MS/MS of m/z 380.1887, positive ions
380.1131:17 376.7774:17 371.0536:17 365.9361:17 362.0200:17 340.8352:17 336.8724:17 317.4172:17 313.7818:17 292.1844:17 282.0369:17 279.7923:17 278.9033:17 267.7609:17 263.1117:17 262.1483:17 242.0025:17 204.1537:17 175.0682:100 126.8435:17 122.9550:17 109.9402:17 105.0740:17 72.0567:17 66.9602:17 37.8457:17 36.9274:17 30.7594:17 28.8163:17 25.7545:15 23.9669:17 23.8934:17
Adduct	[M+H]+
Formula	C21H22FN5O
Precursor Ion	C21H23FN5O+
Fragments	175.0682 C10H8FN2+
Smiles	O=C(c1ccccn1)N1CCCN(Cc2ccn(-c3cccc(F)c3)n2)CC1
Name	1-{[1-(3-fluorophenyl)-1H-pyrazol-3-yl]methyl}-4-(pyridine-2-carbonyl)-1,4-diazepane
Instrument	Bruker timsTOF Pro 2
Collision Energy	40 eV
Ccs	269.5
